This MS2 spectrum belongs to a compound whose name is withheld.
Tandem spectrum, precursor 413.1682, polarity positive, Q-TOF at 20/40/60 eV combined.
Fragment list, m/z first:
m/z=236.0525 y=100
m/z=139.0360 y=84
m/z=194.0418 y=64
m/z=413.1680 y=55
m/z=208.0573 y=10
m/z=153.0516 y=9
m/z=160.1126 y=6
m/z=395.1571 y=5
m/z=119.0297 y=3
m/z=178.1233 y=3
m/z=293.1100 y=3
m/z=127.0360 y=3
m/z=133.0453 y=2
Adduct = [M+H]+
Neutral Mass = 412.1598
Formula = C23H22F2N2O3
Smiles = CC1CN(C(=O)CCc2ncc(-c3c(F)cccc3F)o2)CC(c2ccccc2)O1
